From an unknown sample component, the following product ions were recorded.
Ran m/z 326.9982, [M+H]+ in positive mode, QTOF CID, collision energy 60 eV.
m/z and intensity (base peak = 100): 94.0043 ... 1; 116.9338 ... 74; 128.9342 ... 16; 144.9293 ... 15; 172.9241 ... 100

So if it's [M+H]+, the molecule itself is 326.9982 - 1.0073 = 325.9909 Da.
Elemental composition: C12H11BrN2O4, +2.2 ppm, RDBE 8.
Fragment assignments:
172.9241 C5H2BrO2+, loss of C7H10N2O2
144.9293 C4H2BrO+, loss of C8H10N2O3
128.9342 C4H2Br+, loss of C8H10N2O4
116.9338 C3H2Br+, loss of C9H10N2O4
Fragment-to-structure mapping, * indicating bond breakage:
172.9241 *C(=O)c1occc1Br
144.9293 *c1occc1Br
Identified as 3-bromo-N-cyclopropyl-N-(2,5-dioxopyrrolidin-3-yl)furan-2-carboxamide (C12H11BrN2O4); SMILES: C1CC1N(C(=O)c1occc1Br)C1CC(=O)NC1=O
Spatial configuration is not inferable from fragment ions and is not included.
